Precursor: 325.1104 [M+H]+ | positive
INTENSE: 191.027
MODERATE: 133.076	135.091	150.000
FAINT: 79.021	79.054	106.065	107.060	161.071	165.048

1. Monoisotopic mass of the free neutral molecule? 324.1045
2. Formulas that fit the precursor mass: C10H18F5N2O2P (+1.6 ppm), C17H13FN4O2 (+2.7 ppm), C17H16N4OS (-4.2 ppm), C14H17ClF4N2 (+4.6 ppm); 33 CHNOPSFCl formulas within 5 ppm
3. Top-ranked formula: C17H16N4OS
4. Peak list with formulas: 191.027 C9H7N2OS+; 135.091 C8H11N2+; 133.076 C8H9N2+
5. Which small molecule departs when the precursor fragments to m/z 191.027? C8H10N2
6. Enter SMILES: Cc1nc2cc(NC(=O)c3ncnc4c3CCCC4)ccc2s1
7. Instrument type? Orbitrap ID-X
8. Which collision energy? NCE 60
